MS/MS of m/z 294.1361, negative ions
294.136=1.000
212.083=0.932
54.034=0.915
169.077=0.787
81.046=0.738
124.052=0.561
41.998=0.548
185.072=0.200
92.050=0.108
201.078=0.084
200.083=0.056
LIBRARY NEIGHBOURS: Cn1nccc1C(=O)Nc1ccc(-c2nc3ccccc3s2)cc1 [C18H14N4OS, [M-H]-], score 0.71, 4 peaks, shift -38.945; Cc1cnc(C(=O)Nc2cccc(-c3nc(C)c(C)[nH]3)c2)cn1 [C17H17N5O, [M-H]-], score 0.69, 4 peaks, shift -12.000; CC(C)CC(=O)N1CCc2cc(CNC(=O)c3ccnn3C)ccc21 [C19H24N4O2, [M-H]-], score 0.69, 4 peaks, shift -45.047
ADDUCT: [M-H]-
FORMULA: C16H17N5O
DIAGNOSTIC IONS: 41.998 = cyanate
RDBE: 11
SMILES: Cn1nccc1C(=O)NCCc1cnn(-c2ccccc2)c1
INSTRUMENT: Orbitrap ID-X
COLLISION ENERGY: merged NCE 20/30/60
